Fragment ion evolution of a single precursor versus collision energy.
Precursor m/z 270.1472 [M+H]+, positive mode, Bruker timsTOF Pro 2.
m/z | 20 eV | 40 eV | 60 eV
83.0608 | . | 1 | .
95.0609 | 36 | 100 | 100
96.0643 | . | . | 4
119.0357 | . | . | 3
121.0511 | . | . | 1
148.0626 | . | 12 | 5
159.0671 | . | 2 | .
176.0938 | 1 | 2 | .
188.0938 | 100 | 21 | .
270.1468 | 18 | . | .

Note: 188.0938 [C9H10N5+] is the top peak at low CE, replaced by 95.0609 [C5H7N2+] once the energy is high.
{"fragments": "188.0938 C9H10N5+; 148.0626 C6H6N5+; 95.0609 C5H7N2+", "formula": "C13H15N7", "smiles": "Cn1cc(CNc2ncnc3c2ncn3C2CC2)cn1"}
